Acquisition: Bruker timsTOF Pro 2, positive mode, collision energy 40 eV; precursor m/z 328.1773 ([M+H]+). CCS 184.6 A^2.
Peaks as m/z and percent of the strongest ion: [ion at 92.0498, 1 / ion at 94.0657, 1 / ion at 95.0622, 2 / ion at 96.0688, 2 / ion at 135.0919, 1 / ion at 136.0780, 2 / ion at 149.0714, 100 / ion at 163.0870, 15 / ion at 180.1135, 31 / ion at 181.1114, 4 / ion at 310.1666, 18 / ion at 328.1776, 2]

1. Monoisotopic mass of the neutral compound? 327.1695
2. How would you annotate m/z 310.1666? C17H20N5O+
3. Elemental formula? C17H21N5O2
4. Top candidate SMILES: O=C(Nc1ccc(N2CCOCC2)cn1)c1[nH]nc2c1CCCC2
